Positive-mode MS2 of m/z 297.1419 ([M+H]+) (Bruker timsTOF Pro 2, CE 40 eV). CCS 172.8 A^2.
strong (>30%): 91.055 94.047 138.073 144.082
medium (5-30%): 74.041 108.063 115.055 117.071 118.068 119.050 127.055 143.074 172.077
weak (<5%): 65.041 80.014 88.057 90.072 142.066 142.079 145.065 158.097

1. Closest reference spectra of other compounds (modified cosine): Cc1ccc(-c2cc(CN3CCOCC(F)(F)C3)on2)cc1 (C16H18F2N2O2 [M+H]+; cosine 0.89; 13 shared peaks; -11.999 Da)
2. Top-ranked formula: C15H18F2N2O2
3. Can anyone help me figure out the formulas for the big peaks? 172.077 C8H11FNO2+; 138.073 C5H10F2NO+; 118.068 C5H9FNO+; 108.063 C4H8F2N+; 94.047 C3H6F2N+; 91.055 C7H7+; 74.041 C3H5FN+
4. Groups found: alcohol, tertiary amine, benzene ring
5. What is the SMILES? c1(C)ccc(-c2cc(CN(CCO)CC(F)F)on2)cc1
